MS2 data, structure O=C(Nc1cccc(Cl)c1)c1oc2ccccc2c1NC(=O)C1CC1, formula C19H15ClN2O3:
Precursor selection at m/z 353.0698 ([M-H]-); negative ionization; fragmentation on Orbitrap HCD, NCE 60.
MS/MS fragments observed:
41.998;0.32
102.034;0.17
126.011;0.18
132.045;1.00
133.029;0.38
159.032;0.95
200.071;0.60
